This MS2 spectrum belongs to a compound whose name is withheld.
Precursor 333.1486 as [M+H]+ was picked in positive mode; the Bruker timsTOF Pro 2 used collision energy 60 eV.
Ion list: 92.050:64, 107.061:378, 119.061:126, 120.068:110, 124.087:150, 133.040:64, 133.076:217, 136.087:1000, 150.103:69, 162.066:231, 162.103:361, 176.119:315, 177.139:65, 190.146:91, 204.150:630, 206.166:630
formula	C17H21ClN4O
smiles	C(=O)(NCc1ccc(N2CCC(C)CC2)nc1)c1cc(Cl)c[nH]1
